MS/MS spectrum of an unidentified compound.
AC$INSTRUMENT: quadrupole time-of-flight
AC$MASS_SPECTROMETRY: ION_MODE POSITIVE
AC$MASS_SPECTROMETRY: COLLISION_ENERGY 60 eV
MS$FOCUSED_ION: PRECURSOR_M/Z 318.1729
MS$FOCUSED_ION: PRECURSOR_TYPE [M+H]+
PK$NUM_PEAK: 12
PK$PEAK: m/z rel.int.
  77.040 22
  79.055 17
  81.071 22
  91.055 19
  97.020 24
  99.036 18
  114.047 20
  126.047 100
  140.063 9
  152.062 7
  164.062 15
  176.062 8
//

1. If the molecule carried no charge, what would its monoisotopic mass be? 317.1652
2. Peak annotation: 126.047 C5H5FN3+, 114.047 C4H5FN3+, 99.036 C4H4FN2+, 97.020 C4H2FN2+, 81.071 C6H9+
3. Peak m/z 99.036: C4H4FN2+
4. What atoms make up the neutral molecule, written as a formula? C16H20FN5O
5. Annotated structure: CC(C)c1noc(C23CCCC2CN(c2ncc(F)cn2)C3)n1
